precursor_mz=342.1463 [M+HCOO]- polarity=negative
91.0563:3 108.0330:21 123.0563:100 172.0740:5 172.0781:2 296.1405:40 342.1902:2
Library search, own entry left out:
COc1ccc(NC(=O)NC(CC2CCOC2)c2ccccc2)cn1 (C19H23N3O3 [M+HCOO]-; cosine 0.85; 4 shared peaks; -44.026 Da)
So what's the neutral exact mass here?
297.1477
What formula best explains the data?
C17H19N3O2
Major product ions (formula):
296.1405 C17H18N3O2-, 123.0563 C6H7N2O-, 108.0330 C5H4N2O-, 91.0563 C7H7-
Observed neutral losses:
CH2O2 (formic acid from the adduct) to 296.1405
RDB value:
10
Molecular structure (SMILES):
COc1ncccc1NC(=O)NC(c1ccccc1)C1CC1
Best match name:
1-[cyclopropyl(phenyl)methyl]-3-(2-methoxypyridin-3-yl)urea
MS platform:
Bruker timsTOF Pro 2
Collision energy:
20 eV
CCS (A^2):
185.7
